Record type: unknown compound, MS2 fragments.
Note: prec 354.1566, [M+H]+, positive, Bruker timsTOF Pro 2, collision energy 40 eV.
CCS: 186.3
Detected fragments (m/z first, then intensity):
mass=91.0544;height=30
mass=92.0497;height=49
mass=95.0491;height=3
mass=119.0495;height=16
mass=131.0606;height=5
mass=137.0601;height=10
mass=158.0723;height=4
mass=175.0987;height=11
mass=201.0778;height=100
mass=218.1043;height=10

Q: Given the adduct [M+H]+, what is the neutral mass? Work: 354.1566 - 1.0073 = 353.1493 Da.
Accurate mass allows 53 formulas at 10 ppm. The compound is C18H19N5O3 (+1.5 ppm, 12 rings plus double bonds).
Main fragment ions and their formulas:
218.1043 C10H12N5O+, loss of C8H8O2
201.0778 C10H9N4O+, loss of C8H11NO2
175.0987 C9H11N4+, loss of C9H9NO3
158.0723 C9H8N3+, loss of C9H12N2O3
137.0601 C8H9O2+, loss of C10H11N5O
131.0606 C8H7N2+, loss of C10H13N3O3
119.0495 C8H7O+, loss of C10H13N5O2
92.0497 C6H6N+, loss of C12H14N4O3
91.0544 C7H7+, loss of C11H13N5O3; benzyl/tropylium
Which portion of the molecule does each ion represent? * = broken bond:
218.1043 *NC(=O)Nc1ccn(Cc2ccccn2)n1
201.0778 *C(=O)Nc1ccn(Cc2ccccn2)n1
175.0987 *Nc1ccn(Cc2ccccn2)n1
158.0723 *c1ccn(Cc2ccccn2)n1
Identified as O=C(Nc1ccn(Cc2ccccn2)n1)NC(CO)c1cccc(O)c1 (molecular formula C18H19N5O3).
